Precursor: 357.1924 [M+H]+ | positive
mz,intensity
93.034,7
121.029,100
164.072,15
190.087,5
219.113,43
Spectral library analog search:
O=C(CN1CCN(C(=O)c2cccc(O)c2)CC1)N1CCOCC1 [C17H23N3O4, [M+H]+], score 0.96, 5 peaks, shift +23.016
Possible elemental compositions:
C11H26ClFN8O2 (0.0 ppm), C10H26FN8O3P (+0.5 ppm), C19H24N4O3 (+0.8 ppm), C14H27F3N4OS (-1.8 ppm); 51 CHNOPSFCl formulas within 10 ppm
Composition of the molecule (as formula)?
C19H24N4O3
Formula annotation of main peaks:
219.113 C12H15N2O2+, 190.087 C11H12NO2+, 164.072 C9H10NO2+, 121.029 C7H5O2+, 93.034 C6H5O+
Connectivity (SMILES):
O=C(c1cccc(O)c1)N1CCN(Cc2nc(C3CCCC3)no2)CC1
Which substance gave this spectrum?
3-{4-[(3-cyclopentyl-1,2,4-oxadiazol-5-yl)methyl]piperazine-1-carbonyl}phenol
Instrument:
Bruker timsTOF Pro 2
Energy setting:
40 eV
Collision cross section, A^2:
195.2
